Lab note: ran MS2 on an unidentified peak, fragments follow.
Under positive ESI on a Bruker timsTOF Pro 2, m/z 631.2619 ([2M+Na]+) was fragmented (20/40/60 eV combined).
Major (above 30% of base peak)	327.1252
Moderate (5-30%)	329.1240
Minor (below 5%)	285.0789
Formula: C15H20N4OS. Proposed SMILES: Cc1ccccc1NC(=O)CCSc1nncn1C(C)C.
